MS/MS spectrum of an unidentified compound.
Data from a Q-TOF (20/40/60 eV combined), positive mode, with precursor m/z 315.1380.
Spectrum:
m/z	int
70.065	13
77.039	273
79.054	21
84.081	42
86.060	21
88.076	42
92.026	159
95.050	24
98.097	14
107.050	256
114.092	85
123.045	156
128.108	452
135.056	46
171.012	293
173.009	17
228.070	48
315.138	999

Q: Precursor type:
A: [M+H]+
Q: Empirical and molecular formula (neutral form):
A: C14H22N2O4S
Q: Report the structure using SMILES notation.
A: COc1ccc(S(=O)(=O)NCC(C)N2CCOCC2)cc1
